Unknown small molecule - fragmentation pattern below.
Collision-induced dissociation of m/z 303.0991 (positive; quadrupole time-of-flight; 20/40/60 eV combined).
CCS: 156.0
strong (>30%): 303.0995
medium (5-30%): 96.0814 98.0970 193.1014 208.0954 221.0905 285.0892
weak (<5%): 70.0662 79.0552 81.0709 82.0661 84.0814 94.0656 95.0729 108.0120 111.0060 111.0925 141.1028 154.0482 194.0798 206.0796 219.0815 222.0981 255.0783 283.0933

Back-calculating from [M+H]+, 303.0991 - 1.0073 yields a neutral mass of 302.0918 Da.
At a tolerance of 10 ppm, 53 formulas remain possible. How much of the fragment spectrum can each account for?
C12H15FN2O6 +1.4 ppm, 83%
C10H17F3N2O3S +2.1 ppm, 98%
C10H20F2N2O2S2 -5.3 ppm, 85%
C10H17F3N2O3S was retained as the molecular formula: +2.1 ppm, RDBE 2, best fragment agreement.
Fragment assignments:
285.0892 C10H16F3N2O2S+, loss of water (H2O)
221.0905 C9H12F3N2O+, loss of CH6O2S
208.0954 C9H13F3NO+, loss of CH5NO2S
206.0796 C9H11F3NO+, loss of CH7NO2S
193.1014 C7H17N2O2S+, loss of C3HF3O
98.0970 C6H12N+, loss of C4H6F3NO3S
96.0814 C6H10N+, loss of C4H8F3NO3S
For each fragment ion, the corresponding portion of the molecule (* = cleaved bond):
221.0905 *NCC1CCCN(C(=O)CC(F)(F)F)C1
208.0954 *CC1CCCN(C(=O)CC(F)(F)F)C1
206.0796 *CC1CCCN(C(=O)CC(F)(F)F)C1
193.1014 *N1CCCC(CNS(C)(=O)=O)C1
With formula C10H17F3N2O3S, the structure that explains the spectrum is CS(=O)(=O)NCC1CCCN(C(=O)CC(F)(F)F)C1.
